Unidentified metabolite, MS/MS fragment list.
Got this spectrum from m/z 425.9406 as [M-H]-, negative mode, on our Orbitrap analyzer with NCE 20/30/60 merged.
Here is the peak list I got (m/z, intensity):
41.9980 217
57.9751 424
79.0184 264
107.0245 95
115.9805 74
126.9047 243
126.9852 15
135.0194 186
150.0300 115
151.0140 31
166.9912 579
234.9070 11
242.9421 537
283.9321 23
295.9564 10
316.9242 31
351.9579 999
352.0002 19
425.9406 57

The [M-H]- assignment implies a neutral mass of 425.9406 + 1.0073 = 426.9479 Da.
Elemental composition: C14H10IN3O3S, -2.1 ppm, RDBE 11.
With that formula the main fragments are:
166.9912 C6H3N2O2S-, loss of C8H6INO
135.0194 C6H3N2O2-, loss of C8H6INOS
126.9047 I-, loss of C14H9N3O3S; iodide
107.0245 C5H3N2O-, loss of C9H6INO2S
57.9751 CNS-, loss of C13H9IN2O3
41.9980 CNO-, loss of C13H9IN2O2S; cyanate
Substructures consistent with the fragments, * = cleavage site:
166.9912 *Sc1nnc(-c2ccco2)o1
135.0194 *c1nnc(-c2ccco2)o1
The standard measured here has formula C14H10IN3O3S and structure O=C(CSc1nnc(-c2ccco2)o1)Nc1ccc(I)cc1.
